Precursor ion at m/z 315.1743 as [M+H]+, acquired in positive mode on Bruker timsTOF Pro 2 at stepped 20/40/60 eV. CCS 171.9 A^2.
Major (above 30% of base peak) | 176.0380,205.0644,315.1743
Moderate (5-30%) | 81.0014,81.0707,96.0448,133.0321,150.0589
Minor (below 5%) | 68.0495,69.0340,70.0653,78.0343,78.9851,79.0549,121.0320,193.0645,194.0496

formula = C15H26N2O3S
smiles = CS(=O)(=O)C1CCN(C(=O)NCCC2=CCCCCC2)C1
name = N-[2-(cyclohept-1-en-1-yl)ethyl]-3-methanesulfonylpyrrolidine-1-carboxamide
